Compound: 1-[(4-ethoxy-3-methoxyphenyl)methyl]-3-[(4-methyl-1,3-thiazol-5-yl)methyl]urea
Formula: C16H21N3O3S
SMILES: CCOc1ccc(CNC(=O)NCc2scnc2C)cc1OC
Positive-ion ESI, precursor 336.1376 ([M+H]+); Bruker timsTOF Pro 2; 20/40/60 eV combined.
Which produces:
94.0420(3),100.0224(7) [C4H6NS+],112.0224(9) [C5H6NS+],113.0301(15) [C5H7NS+],122.0370(6),127.0332(3) [C5H7N2S+],137.0604(33) [C8H9O2+],155.0283(67) [C6H7N2OS+],165.0916(22) [C10H13O2+],336.1391(100) [C16H22N3O3S+]
Collision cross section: 169.3
